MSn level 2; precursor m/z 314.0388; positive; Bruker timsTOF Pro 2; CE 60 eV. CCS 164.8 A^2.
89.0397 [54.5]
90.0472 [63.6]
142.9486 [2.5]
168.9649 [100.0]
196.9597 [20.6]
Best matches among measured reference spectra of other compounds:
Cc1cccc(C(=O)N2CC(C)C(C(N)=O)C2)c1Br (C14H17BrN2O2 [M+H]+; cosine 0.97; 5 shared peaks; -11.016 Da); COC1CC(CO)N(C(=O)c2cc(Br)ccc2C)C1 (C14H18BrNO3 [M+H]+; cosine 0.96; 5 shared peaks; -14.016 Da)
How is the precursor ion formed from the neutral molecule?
[M+H]+
What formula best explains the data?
C13H16BrNO3
Major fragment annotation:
196.9597 C8H6BrO+, 168.9649 C7H6Br+, 90.0472 C7H6+, 89.0397 C7H5+
Suggested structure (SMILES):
N(CCC(=O)OCC)C(=O)c1ccc(Br)cc1C
